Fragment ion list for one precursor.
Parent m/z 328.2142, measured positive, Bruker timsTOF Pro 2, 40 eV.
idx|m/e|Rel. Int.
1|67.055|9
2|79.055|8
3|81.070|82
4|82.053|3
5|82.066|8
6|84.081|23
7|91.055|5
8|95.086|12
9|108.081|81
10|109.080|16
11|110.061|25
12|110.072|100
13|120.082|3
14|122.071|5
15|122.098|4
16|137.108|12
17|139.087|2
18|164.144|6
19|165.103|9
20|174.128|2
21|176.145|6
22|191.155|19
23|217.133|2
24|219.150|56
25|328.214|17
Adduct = [M+H]+
Formula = C18H25N5O
Smiles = CN(c1cccnn1)C1CCN(C(=O)C2(C#N)CCCCC2)CC1
